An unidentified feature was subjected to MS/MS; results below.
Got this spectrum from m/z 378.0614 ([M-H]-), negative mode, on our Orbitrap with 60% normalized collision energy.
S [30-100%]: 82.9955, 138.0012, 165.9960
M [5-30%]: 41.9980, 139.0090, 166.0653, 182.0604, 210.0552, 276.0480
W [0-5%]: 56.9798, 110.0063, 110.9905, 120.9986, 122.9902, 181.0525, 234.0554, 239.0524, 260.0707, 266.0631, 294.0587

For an [M-H]- ion, the uncharged species has mass 378.0614 + 1.0073 = 379.0687 Da.
Only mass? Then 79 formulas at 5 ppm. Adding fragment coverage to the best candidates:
C18H15F2NO4S -0.8 ppm, 100%
C21H14FNO3S +2.2 ppm, 100%
C21H17NO2S2 -3.7 ppm, 100%
Candidate C21H17NO2S2 preferred (-3.7 ppm, RDBE 14); candidates such as C18H15F2NO4S achieve the same coverage only with more heteroatom kinds.
Top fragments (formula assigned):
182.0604 C12H8NO-, loss of C9H8OS2
165.9960 C7H4NO2S-, loss of C14H12S
139.0090 C6H5NOS-, loss of C15H11OS
138.0012 C6H4NOS-, loss of C15H12OS
82.9955 C4H3S-, loss of C17H13NO2S
Interpreted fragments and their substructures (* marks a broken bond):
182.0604 *CNC(=O)c1cccc2ccccc12
Spectrum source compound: O=C(NCC(O)(c1ccsc1)c1cccs1)c1cccc2ccccc12, C21H17NO2S2.
